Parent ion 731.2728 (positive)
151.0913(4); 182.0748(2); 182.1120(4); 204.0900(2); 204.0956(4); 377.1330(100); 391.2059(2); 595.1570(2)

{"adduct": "[2M+Na]+", "formula": "C15H17F3N6O", "smiles": "O=C(Nc1cnn(CC(F)F)c1)N1CCN(c2ncccc2F)CC1", "name": "N-[1-(2,2-difluoroethyl)-1H-pyrazol-4-yl]-4-(3-fluoropyridin-2-yl)piperazine-1-carboxamide", "instrument": "Bruker timsTOF Pro 2", "collision_energy": "stepped 20/40/60 eV", "ccs": "263.0"}
